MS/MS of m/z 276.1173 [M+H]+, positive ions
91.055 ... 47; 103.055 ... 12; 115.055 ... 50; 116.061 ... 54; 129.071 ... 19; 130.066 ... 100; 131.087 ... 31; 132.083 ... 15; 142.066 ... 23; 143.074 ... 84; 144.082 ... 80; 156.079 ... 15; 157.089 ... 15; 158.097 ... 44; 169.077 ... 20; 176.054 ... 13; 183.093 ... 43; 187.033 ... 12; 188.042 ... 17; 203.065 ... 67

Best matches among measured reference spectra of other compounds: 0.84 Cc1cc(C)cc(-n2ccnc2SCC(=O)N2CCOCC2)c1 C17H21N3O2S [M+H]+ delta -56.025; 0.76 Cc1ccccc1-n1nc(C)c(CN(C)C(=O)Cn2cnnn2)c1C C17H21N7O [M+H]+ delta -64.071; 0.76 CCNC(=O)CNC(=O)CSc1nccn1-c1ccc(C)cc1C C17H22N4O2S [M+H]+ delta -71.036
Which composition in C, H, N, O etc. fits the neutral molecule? C14H17N3OS
Candidate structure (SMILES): CNC(=O)CSc1nccn1-c1cc(C)cc(C)c1
Compound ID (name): 2-{[1-(3,5-dimethylphenyl)-1H-imidazol-2-yl]sulfanyl}-N-methylacetamide
MS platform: Bruker timsTOF Pro 2
Collision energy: 60 eV
CCS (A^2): 166.1
